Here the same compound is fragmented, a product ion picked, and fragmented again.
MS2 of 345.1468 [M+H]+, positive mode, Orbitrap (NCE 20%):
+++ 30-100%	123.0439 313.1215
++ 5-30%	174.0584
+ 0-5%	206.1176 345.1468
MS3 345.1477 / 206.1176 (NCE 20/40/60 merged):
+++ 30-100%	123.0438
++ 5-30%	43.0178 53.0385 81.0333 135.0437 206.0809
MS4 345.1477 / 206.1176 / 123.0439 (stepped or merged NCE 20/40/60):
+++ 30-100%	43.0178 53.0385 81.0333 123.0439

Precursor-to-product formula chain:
C15H25N2O5S+, minus C3H9NO3S gives C12H16NO2+, minus C5H9N gives C7H7O2+
formula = C15H24N2O5S
smiles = c1(C)cc(C(=O)NCC2(OC)CCN(S(C)(=O)=O)CC2)c(C)o1
